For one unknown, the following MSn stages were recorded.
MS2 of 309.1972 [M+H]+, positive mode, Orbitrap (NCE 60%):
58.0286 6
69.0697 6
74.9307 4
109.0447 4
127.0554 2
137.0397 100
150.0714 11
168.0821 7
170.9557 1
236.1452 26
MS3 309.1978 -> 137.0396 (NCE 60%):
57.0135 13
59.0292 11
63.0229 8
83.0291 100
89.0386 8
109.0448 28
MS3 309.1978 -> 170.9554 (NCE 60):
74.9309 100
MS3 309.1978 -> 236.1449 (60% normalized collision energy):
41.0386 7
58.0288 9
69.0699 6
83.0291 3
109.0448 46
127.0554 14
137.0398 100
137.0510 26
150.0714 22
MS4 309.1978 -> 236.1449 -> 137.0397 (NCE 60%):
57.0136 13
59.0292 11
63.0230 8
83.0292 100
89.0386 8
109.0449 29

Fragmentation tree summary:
C17H26FN2O2+ -(C9H20N2O)-> C8H6FO+
C17H26FN2O2+ -(C3H7NO)-> C14H19FNO+ -(C6H13N)-> C8H6FO+
1. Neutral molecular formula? C17H25FN2O2
2. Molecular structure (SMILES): Cc1cc(C(=O)N(C)C(CN2CC(O)C2)C(C)C)ccc1F
3. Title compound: CCR2 antagonist 3
